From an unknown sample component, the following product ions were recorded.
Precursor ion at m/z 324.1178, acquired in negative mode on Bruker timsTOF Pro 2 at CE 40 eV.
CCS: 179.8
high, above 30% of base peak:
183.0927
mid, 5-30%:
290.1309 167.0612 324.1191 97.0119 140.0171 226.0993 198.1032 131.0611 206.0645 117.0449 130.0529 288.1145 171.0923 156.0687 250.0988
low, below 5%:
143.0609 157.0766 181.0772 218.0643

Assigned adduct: [M-H]-. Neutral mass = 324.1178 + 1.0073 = 325.1251 Da.
46 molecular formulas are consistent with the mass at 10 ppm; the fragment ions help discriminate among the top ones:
C10H21ClFN7S -0.3 ppm, 91%
C18H19N3OS +0.6 ppm, 100%
C8H17F2N9OS +1.8 ppm, 90%
C15H20FN3O2S -2.9 ppm, 100%
Equal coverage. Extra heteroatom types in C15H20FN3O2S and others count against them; C18H19N3OS stands (+0.6 ppm, RDBE 11).
Working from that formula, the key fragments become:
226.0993 C13H12N3O-, loss of C5H6S
206.0645 C11H12NOS-, loss of C7H6N2
198.1032 C12H12N3-, loss of C6H6OS
183.0927 C12H11N2-, loss of C6H7NOS
167.0612 C11H7N2-, loss of C7H11NOS
140.0171 C6H6NOS-, loss of C12H12N2
131.0611 C8H7N2-, loss of C10H11NOS
117.0449 C7H5N2-, loss of C11H13NOS
97.0119 C5H5S-, loss of C13H13N3O
Fragment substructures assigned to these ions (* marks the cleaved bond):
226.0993 *C(=O)N1CCCCC1c1nc2ccccc2[nH]1
206.0645 *C1CCCCN1C(=O)c1cscc1C
198.1032 *N1CCCCC1c1nc2ccccc2[nH]1
183.0927 *CCCCC(*)c1nc2ccccc2[nH]1
All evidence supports C18H19N3OS with the connectivity Cc1cscc1C(=O)N1CCCCC1c1nc2ccccc2[nH]1.
Stereochemistry: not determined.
